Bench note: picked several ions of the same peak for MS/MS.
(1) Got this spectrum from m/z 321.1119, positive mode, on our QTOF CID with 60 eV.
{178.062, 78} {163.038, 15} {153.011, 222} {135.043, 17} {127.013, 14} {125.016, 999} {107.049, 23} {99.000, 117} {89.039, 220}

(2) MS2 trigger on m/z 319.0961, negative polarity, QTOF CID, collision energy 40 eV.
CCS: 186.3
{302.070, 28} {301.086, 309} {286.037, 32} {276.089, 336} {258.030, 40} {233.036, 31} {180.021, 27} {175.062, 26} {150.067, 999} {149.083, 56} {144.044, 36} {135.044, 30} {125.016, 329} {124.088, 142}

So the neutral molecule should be 320.1046 from 321.1119 as [M+H]+, 320.1034 from 319.0961 as [M-H]-.
Question: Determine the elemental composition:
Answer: C15H17ClN4O2
Question: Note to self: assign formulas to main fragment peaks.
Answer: from the [M+H]+ precursor, 178.062 C8H8N3O2+, 153.011 C8H6ClO+, 125.016 C7H6Cl+, 89.039 C7H5+
Question: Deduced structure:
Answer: Cc1cc(Cl)ccc1C(=O)Nc1c(C(C)C)n[nH]c1C(N)=O
Question: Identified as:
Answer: 4-(4-chloro-2-methylbenzamido)-3-(propan-2-yl)-1H-pyrazole-5-carboxamide
